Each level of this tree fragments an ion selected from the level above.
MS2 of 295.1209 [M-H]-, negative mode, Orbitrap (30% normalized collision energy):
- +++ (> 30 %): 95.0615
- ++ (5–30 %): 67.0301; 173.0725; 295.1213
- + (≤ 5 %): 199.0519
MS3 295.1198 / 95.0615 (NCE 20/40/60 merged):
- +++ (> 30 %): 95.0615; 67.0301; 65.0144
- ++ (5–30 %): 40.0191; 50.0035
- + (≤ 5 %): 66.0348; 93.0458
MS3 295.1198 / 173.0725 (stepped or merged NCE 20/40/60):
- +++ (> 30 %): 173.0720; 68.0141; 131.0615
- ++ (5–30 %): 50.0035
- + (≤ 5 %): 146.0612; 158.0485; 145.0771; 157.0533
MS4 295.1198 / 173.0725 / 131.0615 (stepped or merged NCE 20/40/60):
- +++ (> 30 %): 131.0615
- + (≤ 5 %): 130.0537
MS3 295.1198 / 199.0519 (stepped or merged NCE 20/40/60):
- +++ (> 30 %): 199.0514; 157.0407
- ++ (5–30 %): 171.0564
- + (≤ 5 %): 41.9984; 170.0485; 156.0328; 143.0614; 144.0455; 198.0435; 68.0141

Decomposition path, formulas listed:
C16H15N4O2-, minus C11H8N2O2 gives C5H7N2-
C16H15N4O2-, minus C6H6N2O gives C10H9N2O-, minus C2H2O gives C8H7N2-
C16H15N4O2-, minus C5H8N2 gives C11H7N2O2-
State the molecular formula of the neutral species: C16H16N4O2. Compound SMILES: CCn1cc(C(=O)Nc2cc(-c3ncco3)ccc2C)cn1.
